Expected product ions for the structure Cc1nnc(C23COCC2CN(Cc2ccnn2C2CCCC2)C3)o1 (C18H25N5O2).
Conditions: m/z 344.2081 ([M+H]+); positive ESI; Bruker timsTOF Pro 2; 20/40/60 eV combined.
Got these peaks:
|| m/z || rel. int. ||
|| 67.0547 || 6 ||
|| 81.0451 || 36 ||
|| 83.0608 || 45 ||
|| 95.0606 || 4 ||
|| 149.1079 || 100 ||
|| 196.1081 || 5 ||
|| 276.1454 || 10 ||
|| 344.2082 || 33 ||
Collision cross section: 184.0
